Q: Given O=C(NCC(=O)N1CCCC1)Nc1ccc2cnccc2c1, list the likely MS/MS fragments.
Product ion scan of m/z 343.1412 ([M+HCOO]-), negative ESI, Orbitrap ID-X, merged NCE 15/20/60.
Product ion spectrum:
# TALL (>30%)
143.0610 [C9H7N2-] / 297.1344 [C16H17N4O2-]
# MEDIUM (5-30%)
44.9977
